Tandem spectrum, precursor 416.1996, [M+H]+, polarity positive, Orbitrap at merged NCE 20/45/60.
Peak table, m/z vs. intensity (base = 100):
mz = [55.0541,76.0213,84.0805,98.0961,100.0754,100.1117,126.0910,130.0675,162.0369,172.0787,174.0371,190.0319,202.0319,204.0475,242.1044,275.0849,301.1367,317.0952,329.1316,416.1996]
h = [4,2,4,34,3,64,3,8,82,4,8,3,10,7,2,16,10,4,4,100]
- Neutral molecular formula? C22H29N3O3S
- Report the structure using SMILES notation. O=C(CSc1cn(CC(=O)N2CCOCC2)c2ccccc12)N1CCCCCC1
